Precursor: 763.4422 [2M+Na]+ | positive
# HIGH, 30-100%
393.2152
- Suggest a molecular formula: C22H30N2O3
- Which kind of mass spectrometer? Bruker timsTOF Pro 2
- Energy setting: stepped 20/40/60 eV
- Collision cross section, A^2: 285.4
